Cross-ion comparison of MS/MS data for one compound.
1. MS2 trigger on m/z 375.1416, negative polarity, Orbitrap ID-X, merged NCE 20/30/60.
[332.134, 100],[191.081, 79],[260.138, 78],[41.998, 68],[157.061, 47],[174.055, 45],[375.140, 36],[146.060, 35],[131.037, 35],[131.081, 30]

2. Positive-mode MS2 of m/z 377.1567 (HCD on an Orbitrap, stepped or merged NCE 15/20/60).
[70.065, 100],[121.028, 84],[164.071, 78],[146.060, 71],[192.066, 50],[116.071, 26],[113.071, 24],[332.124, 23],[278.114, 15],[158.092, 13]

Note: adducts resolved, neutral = 376.1489 from 375.1416 as [M-H]-, 376.1494 from 377.1567 as [M+H]+.
Neutral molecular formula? C16H20N6O5. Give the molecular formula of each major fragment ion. from the [M-H]- precursor, 332.134 C15H18N5O4-; 131.081 C5H11N2O2-; 41.998 CNO-. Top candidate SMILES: c12ccccc1nnn(C(C)C(=O)NC(CCCNC(N)=O)C(=O)O)c2=O.
